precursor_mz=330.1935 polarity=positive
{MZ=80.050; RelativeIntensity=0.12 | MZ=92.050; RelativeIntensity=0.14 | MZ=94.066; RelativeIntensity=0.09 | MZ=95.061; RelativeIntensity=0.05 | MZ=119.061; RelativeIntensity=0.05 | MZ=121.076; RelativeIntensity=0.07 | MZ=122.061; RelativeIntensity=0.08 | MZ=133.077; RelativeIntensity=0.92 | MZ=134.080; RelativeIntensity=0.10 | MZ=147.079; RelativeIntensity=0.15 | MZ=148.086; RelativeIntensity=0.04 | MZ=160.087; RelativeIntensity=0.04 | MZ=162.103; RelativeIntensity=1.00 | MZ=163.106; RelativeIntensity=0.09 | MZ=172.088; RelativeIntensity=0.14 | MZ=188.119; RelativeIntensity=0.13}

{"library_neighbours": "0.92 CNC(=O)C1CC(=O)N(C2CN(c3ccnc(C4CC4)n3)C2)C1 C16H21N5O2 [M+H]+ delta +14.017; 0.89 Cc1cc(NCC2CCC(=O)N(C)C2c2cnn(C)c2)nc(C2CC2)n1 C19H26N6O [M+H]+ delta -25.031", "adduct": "[M+H]+", "candidate_formulas": "C11H29Cl2N7 (+0.2 ppm), C14H24FN5O3 (-0.3 ppm), C17H23N5O2 (+3.2 ppm); 25 CHNOPSFCl formulas within 10 ppm", "formula": "C17H23N5O2", "name": "1-[1-(2-cyclopropyl-6-methylpyrimidin-4-yl)azetidin-3-yl]-N-methyl-5-oxopyrrolidine-3-carboxamide", "smiles": "c1(C)cc(N2CC(N3CC(C(=O)NC)CC3=O)C2)nc(C2CC2)n1", "instrument": "Bruker timsTOF Pro 2", "collision_energy": "60 eV", "ccs": "183.3"}
